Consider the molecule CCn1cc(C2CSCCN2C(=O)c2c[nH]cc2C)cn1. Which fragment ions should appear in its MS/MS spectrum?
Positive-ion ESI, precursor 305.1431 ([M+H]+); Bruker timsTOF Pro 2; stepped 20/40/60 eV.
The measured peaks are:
80.050 (9), 108.045 (100), 112.022 (2), 125.017 (2), 136.022 (3), 153.049 (5), 183.059 (5), 224.085 (5), 305.143 (31)
